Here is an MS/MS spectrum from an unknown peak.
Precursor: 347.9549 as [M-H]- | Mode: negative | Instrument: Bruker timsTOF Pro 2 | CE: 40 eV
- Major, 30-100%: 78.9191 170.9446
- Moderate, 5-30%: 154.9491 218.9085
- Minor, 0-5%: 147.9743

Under [M-H]-, neutral M equals 347.9549 + 1.0073 = 348.9622 Da.
Elemental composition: C11H12BrNO5S, +0.6 ppm, RDBE 6.
Top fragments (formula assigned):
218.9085 C6H4BrO2S-, loss of C5H7NO3
154.9491 C6H4Br-, loss of C5H7NO5S
78.9191 Br-, loss of C11H11NO5S; bromide
Q: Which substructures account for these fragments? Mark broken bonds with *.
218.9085 *S(=O)(=O)c1cccc(Br)c1
154.9491 *c1cccc(Br)c1
Identification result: 4-(3-bromobenzenesulfonyl)morpholine-3-carboxylic acid (C11H12BrNO5S) with SMILES c1(Br)cccc(S(=O)(=O)N2CCOCC2C(=O)O)c1.
